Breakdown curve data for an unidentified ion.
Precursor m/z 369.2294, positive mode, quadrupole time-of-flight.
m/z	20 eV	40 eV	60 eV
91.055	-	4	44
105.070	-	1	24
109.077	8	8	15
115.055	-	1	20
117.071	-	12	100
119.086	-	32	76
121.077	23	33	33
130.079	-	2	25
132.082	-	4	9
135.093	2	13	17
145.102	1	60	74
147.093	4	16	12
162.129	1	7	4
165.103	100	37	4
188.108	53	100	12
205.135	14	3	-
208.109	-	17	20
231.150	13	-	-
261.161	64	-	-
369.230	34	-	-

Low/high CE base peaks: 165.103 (C9H13N2O+) / 117.071 (C9H9+).
- What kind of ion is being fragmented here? [M+H]+
- Major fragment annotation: 261.161 C15H21N2O2+; 231.150 C14H19N2O+; 208.109 C10H14N3O2+; 205.135 C12H17N2O+; 188.108 C12H14NO+; 165.103 C9H13N2O+; 147.093 C9H11N2+; 145.102 C11H13+
- Which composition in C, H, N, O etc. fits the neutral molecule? C21H28N4O2
- Proposed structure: Cn1nccc1C1CC(NC(=O)N2CCCc3ccccc3CC2)CCO1
- Which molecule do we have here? N-[2-(1-methyl-1H-pyrazol-5-yl)oxan-4-yl]-1,2,3,4,5,6-hexahydro-3-benzazocine-3-carboxamide
